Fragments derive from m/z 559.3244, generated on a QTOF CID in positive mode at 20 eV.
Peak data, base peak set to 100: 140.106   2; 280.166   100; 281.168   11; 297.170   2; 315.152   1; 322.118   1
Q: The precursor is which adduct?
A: [2M+H]+
Q: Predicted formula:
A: C14H21N3O3
Q: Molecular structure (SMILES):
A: CCn1cc(C(=O)N2CCCCC2CCC(=O)O)cn1
Q: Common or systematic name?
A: 3-[1-(1-ethyl-1H-pyrazole-4-carbonyl)piperidin-2-yl]propanoic acid
